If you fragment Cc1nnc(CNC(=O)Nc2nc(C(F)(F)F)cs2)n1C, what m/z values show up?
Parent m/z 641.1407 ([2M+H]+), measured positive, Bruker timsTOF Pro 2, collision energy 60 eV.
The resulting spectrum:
peak 153.0770 100 C6H9N4O+
peak 110.0710 12 C5H8N3+
peak 127.0983 2 C5H11N4+
CCS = 231.4
